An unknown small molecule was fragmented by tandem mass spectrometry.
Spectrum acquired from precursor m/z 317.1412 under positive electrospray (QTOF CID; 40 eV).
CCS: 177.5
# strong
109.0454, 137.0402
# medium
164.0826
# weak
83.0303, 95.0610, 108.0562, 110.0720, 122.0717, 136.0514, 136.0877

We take [M+H]+, so the intact neutral weighs 317.1412 - 1.0073 = 316.1339 Da.
Mass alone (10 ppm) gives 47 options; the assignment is C16H17FN4O2, error +1.2 ppm, RDBE 10.
Can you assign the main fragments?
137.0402 C8H6FO+, loss of C8H12N4O
109.0454 C7H6F+, loss of C9H12N4O2; fluorobenzyl
The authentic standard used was 4-fluoro-3-methyl-N-[1-(1-methyl-1H-pyrazol-4-yl)-2-oxopyrrolidin-3-yl]benzamide, C16H17FN4O2, SMILES Cc1cc(C(=O)NC2CCN(c3cnn(C)c3)C2=O)ccc1F.
